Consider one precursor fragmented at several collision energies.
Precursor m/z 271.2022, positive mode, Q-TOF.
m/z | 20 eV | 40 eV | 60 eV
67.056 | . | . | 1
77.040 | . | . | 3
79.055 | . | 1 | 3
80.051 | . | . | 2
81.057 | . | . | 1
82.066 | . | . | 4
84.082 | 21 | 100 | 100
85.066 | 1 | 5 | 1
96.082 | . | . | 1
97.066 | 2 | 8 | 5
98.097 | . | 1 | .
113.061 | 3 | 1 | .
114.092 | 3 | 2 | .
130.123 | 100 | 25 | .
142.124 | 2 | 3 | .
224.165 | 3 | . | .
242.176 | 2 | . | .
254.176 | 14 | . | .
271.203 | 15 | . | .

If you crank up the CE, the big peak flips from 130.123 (C7H16NO+) to 84.082 (C5H10N+).
1. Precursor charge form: [M+H]+
2. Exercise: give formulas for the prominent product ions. 254.176 C14H24NO3+; 130.123 C7H16NO+; 84.082 C5H10N+
3. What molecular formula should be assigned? C14H26N2O3
4. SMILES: CCOC1CCCN(C(=O)C2(CN)CCOCC2)C1
